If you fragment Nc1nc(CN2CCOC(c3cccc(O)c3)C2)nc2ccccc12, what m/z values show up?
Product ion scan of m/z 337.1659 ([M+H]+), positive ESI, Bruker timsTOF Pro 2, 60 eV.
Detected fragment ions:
major (over 30%): 159.079 148.076 [C9H10NO+] 131.054 129.045 [C8H5N2+] 119.060 | moderate (5 to 30%): 158.072 [C9H8N3+] 143.061 [C9H7N2+] 133.055 121.065 [C8H9O+] 120.081 [C8H10N+] 107.049 [C7H7O+] 103.055 [C8H7+] 102.034 [C7H4N+] 91.054 [C7H7+] 77.039 [C6H5+]
Ion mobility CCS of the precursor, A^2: 182.7
